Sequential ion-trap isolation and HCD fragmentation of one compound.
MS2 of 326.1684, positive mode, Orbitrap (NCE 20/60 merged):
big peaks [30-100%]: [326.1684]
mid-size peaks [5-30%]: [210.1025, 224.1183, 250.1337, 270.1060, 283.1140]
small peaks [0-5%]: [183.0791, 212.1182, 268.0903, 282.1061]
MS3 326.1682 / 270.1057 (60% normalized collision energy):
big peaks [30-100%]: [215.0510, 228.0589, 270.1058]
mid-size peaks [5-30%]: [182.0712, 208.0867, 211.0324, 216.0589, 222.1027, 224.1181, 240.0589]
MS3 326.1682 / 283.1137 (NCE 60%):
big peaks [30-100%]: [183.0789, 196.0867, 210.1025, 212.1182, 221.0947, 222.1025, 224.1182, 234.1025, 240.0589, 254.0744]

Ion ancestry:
C19H24N3S+, minus C4H8 gives C15H16N3S+
C19H24N3S+, minus C3H7 gives C16H17N3S+
{"adduct": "[M+H]+", "formula": "C19H23N3S", "smiles": "CCCCc1ccc(-c2c(C#N)c(N)nc3c2CCCCC3)s1"}
